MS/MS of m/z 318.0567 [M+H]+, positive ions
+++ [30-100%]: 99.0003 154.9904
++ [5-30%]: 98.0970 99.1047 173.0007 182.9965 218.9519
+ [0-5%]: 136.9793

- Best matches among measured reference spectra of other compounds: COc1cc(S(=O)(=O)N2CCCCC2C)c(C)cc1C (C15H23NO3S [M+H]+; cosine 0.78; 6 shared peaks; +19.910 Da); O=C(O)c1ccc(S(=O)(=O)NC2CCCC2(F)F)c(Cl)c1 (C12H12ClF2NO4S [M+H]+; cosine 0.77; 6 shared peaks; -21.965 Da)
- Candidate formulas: C13H16ClNO4S (+1.8 ppm), C10H15Cl2F2N3O2 (-4.8 ppm), C22H7NO2 (+5.5 ppm), C9H12N5O6P (-9.8 ppm); 73 CHNOPSFCl formulas within 10 ppm
- Top-ranked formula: C13H16ClNO4S
- Unsaturation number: 6
- What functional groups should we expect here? carboxylic acid, sulfonamide, benzene ring, pyrrolidine, aryl chloride
- SMILES: CC1(C)CCN(S(=O)(=O)c2ccc(C(=O)O)c(Cl)c2)C1
- Substance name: 2-chloro-4-[(3,3-dimethylpyrrolidin-1-yl)sulfonyl]benzoic acid
- Which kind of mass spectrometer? Bruker timsTOF Pro 2
- Which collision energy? 40 eV
- CCS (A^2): 170.7
